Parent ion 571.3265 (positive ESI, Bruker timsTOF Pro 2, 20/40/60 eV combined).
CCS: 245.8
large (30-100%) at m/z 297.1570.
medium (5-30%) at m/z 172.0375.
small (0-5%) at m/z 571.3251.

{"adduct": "[2M+Na]+", "formula": "C16H22N2O2", "smiles": "Cc1cc(C)c(C(=O)N2CC3CCCCC3C2)c(=O)[nH]1"}
